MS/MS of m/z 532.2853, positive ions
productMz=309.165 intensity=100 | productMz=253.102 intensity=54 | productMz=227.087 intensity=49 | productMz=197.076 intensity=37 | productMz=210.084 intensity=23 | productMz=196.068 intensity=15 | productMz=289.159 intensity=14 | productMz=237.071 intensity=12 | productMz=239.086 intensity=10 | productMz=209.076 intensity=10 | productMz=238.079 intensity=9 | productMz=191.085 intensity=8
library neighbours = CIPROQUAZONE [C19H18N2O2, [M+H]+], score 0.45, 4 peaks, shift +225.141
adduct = [M+NH4]+
formula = C33H35FO4
rdbe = 16
smiles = COc1ccc(F)c(-c2ccc(COc3cccc(C(CC(=O)O)C4CC4)c3)cc2C2=CCCC2(C)C)c1
instrument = Orbitrap ID-X, MSn scans merged into one pseudo-MS2
collision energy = NCE 15/20/40/60 merged
